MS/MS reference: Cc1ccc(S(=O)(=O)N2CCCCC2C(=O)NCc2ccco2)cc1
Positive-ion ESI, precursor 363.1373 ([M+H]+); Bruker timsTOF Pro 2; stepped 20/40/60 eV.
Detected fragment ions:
81.034[1.000](C5H5O+) 84.081[0.047](C5H10N+) 91.055[0.346](C7H7+) 155.017[0.119](C7H7O2S+) 238.091[0.309](C12H16NO2S+) 240.089[0.023] 281.096[0.023](C13H17N2O3S+)
CCS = 183.2
